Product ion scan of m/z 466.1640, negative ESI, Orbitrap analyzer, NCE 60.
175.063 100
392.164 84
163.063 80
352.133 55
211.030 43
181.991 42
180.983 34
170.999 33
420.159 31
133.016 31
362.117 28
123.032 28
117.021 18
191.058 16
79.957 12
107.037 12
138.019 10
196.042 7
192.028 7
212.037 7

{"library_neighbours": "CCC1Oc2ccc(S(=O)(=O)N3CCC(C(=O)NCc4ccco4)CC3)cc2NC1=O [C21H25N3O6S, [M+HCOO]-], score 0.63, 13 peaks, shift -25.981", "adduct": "[M+HCOO]-", "formula": "C20H27N3O5S", "precursor_ion": "C21H28N3O7S-", "fragments": "392.164 C19H26N3O4S-, 352.133 C16H22N3O4S-, 163.063 C9H9NO2-", "name": "2-ETHYL-6-{[4-(PYRROLIDINE-1-CARBONYL)PIPERIDIN-1-YL]SULFONYL}-3,4-DIHYDRO-2H-1,4-BENZOXAZIN-3-ONE", "smiles": "CCC1Oc2ccc(S(=O)(=O)N3CCC(C(=O)N4CCCC4)CC3)cc2NC1=O"}
